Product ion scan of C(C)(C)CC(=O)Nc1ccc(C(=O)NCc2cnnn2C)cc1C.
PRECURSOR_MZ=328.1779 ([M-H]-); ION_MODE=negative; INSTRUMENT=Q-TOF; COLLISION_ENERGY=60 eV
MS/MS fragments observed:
	81.047 : 31 "C4H5N2-"
	83.051 : 77 "C5H7O-"
	83.061 : 42
	105.059 : 669 "C7H7N-"
	106.067 : 205 "C7H8N-"
	131.061 : 639 "C8H7N2-"
	132.045 : 907 "C8H6NO-"
	133.077 : 72 "C8H9N2-"
	134.060 : 71 "C8H8NO-"
	146.061 : 31 "C9H8NO-"
	154.053 : 24 "C10H6N2-"
	161.071 : 29 "C9H9N2O-"
	171.056 : 53 "C10H7N2O-"
	171.105 : 134 "C12H13N-"
	173.072 : 26 "C10H9N2O-"
	174.093 : 25 "C11H12NO-"
	189.116 : 999 "C10H13N4-"
	197.108 : 37 "C13H13N2-"
	199.052 : 40
	215.120 : 81 "C13H15N2O-"
Collision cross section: 192.4
